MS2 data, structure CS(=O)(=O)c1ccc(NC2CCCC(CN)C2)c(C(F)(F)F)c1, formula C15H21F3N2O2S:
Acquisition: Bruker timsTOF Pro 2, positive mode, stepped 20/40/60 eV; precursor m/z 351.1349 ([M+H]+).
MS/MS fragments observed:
strong (>30%): 95.0862 112.1129 291.1163
medium (5-30%): 67.0547 93.0706 156.0688 195.1053 212.1316 235.0538 293.1156 311.1233 334.1086
weak (<5%): 183.1022 197.0383 232.0245 247.0546 248.0618 262.0895 274.0902 351.1348
Collision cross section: 173.5
